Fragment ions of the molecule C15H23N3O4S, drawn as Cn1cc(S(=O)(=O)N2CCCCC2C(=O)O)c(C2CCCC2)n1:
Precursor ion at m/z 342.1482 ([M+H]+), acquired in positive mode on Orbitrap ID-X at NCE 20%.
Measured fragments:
84.081 468 C5H10N+ | 141.048 40 C6H9N2S+ | 151.123 35 C9H15N2+ | 153.048 26 C7H9N2S+ | 213.069 104 C9H13N2O2S+ |
296.143 315 C14H22N3O2S+ | 342.148 999 C15H24N3O4S+
